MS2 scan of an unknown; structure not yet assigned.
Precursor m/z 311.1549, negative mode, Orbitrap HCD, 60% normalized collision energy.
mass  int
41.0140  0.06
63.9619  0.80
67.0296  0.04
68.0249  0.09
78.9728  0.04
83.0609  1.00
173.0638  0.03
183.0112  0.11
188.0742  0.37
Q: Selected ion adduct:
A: [M-H]-
Q: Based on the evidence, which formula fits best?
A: C14H24N4O2S
Q: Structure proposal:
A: CC(C)n1ncnc1CNS(=O)(=O)CC12CCC(CC1)C2
